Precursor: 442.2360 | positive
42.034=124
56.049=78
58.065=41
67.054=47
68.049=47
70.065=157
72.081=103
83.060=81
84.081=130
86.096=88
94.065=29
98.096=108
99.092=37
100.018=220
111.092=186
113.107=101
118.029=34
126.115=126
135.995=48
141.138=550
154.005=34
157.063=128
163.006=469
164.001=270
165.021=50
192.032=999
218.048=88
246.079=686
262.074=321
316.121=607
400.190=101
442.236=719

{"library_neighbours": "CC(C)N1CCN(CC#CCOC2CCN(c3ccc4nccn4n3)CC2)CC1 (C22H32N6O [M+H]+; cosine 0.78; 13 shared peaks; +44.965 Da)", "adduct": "[M+H]+", "neutral_mass": "441.2295", "formula": "C24H32ClN5O", "fragments": "316.121 C17H19ClN3O+; 246.079 C13H13ClN3+; 192.032 C9H7ClN3+", "groups": "tertiary amine; benzene ring; piperidine; piperazine; pyrimidine; aryl chloride; alkyne", "name": "6-chloro-4-[4-({4-[4-(propan-2-yl)piperazin-1-yl]but-2-yn-1-yl}oxy)piperidin-1-yl]quinazoline", "smiles": "CC(C)N1CCN(CC#CCOC2CCN(c3ncnc4ccc(Cl)cc34)CC2)CC1", "instrument": "Orbitrap ID-X, MSn scans merged into one pseudo-MS2", "collision_energy": "stepped or merged NCE 20/40/45/60"}
